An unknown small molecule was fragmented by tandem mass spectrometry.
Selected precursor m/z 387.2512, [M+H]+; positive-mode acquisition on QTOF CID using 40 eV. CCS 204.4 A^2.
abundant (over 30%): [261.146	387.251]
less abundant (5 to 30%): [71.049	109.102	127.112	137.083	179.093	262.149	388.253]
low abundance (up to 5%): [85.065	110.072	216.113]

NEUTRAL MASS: 386.2430
PRECURSOR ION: C20H31N6O2+
FRAGMENTS: 261.146 C12H17N6O+, 137.083 C6H9N4+, 127.112 C8H15O+
FORMULA: C20H30N6O2
RDBE: 9
GROUPS: aniline nitrogen; morpholine; pyrazole; pyrimidine
SMILES: CC(C)C1OCCCC1Nc1cc(N2CCOC(c3cnn(C)c3)C2)ncn1
NAME: 6-[2-(1-methyl-1H-pyrazol-4-yl)morpholin-4-yl]-N-[2-(propan-2-yl)oxan-3-yl]pyrimidin-4-amine
